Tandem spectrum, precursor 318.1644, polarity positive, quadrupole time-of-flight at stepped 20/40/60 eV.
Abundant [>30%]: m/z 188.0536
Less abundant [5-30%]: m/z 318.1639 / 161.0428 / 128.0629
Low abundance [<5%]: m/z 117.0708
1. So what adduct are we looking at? [M+H]+
2. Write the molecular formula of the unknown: C17H23N3OS
3. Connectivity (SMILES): Cc1ncsc1-c1ccc(CN2CCN(CCO)CC2)cc1
